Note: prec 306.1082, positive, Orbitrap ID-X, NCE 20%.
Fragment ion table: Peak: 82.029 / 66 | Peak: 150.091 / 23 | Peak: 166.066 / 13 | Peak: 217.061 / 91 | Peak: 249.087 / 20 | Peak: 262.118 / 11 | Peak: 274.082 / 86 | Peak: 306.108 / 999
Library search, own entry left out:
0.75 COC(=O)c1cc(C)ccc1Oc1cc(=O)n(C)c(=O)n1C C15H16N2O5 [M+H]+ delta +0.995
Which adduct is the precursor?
[M+H]+
What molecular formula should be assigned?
C14H15N3O5
Precursor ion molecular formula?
C14H16N3O5+
For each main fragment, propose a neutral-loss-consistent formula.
274.082 C13H12N3O4+; 217.061 C11H9N2O3+
Losses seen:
CH4O (methanol) to 274.082
SMILES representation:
COC(=O)Nc1cccc(Oc2cc(=O)n(C)c(=O)n2C)c1
